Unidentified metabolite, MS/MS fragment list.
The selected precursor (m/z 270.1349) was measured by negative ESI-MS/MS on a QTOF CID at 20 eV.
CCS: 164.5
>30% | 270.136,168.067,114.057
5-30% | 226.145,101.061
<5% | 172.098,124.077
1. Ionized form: [M-H]-
2. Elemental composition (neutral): C13H21NO5
3. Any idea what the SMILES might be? O=C(O)C1CCN(C(=O)CCOCC2CCCO2)C1
